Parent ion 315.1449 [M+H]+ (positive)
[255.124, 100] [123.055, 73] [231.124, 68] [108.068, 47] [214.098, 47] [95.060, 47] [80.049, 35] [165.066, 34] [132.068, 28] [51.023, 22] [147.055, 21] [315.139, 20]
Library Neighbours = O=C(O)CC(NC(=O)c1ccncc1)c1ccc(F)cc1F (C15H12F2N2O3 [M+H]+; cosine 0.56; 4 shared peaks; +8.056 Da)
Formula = C16H18N4O3
Smiles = Nc1cc(Oc2ccc(NC(C)=O)c(N)c2)ccc1NC(C)=O
Instrument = Orbitrap ID-X, MSn scans merged into one pseudo-MS2
Collision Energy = stepped or merged NCE 15/20/40/45/60
